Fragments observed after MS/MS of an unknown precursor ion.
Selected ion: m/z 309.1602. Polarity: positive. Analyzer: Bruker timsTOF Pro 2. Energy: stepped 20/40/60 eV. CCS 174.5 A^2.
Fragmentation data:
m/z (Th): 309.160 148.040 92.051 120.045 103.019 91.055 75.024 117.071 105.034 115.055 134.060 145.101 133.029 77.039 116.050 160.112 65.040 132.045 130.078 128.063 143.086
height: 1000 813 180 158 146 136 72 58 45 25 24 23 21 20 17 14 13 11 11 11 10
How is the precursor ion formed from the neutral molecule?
[M+H]+
What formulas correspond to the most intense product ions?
148.040 C8H6NO2+; 120.045 C7H6NO+; 103.019 C7H3O+; 92.051 C6H6N+; 91.055 C7H7+
The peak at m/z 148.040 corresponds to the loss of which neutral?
C11H15N
Give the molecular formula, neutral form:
C19H20N2O2
SMILES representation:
NC(=O)c1cccc(C(=O)N2CCC(Cc3ccccc3)C2)c1
